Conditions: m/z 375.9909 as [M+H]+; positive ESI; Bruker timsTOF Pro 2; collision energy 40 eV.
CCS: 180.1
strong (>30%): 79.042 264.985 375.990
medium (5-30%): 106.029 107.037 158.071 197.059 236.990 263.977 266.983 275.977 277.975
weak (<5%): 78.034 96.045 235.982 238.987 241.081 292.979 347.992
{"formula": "C13H9BrF3N3O2", "smiles": "FC(F)(F)COc1ncc(Br)cc1NC(=O)c1ccncc1", "name": "N-[5-bromo-2-(2,2,2-trifluoroethoxy)pyridin-3-yl]pyridine-4-carboxamide"}
